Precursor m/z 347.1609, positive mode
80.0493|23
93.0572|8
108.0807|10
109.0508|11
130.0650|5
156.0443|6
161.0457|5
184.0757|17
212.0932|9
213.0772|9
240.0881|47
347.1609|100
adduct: [M+H]+
formula: C19H18N6O
fragments: 240.0881 C12H10N5O+, 212.0932 C11H10N5+, 184.0757 C12H10NO+, 108.0807 C7H10N+, 80.0493 C5H6N+
groups: amide; benzene ring; pyridine
name: 5-methyl-N-(2-methylphenyl)-7-(pyridin-3-yl)-4,7-dihydro[1,2,4]triazolo[1,5-a]pyrimidine-6-carboxamide
smiles: CC1=C(C(=O)Nc2ccccc2C)C(c2cccnc2)n2ncnc2N1
instrument: Orbitrap ID-X, MSn scans merged into one pseudo-MS2
collision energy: stepped or merged NCE 20/40/45/60
